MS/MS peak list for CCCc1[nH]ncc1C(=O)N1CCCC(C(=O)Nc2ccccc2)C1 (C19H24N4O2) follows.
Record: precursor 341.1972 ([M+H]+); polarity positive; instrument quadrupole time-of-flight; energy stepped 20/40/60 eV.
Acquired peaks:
above 30% of base peak at m/z 137.0719 [C7H9N2O+],205.1345 [C12H17N2O+],248.1401 [C13H18N3O2+].
5-30% at m/z 84.0813 [C5H10N+],109.0404 [C5H5N2O+],112.0764 [C6H10NO+],119.0613 [C7H7N2+],341.1979 [C19H25N4O2+].
below 5% at m/z 81.0457 [C4H5N2+],92.0500 [C6H6N+],108.0325 [C5H4N2O+],109.0768 [C6H9N2+],187.1238 [C12H15N2+],220.1452 [C12H18N3O+],231.1135 [C13H15N2O2+].
Collision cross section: 184.1
